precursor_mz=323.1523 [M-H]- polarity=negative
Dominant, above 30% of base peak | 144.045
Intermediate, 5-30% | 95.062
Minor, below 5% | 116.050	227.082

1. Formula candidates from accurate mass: C9H22FN8O2P (+2.6 ppm), C18H20N4O2 (+2.9 ppm), C12H22F2N4O4 (-4.1 ppm), C15H30ClO3P (-7.8 ppm); 33 CHNOPSFCl formulas within 10 ppm
2. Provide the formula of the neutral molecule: C18H20N4O2
3. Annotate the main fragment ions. 144.045 C9H6NO-; 95.062 C5H7N2-
4. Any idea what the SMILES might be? Cc1cc(C)n(CC(C)NC(=O)c2cc3ccccc3c(=O)[nH]2)n1
5. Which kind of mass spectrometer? Bruker timsTOF Pro 2
6. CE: 40 eV
7. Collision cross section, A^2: 185.7
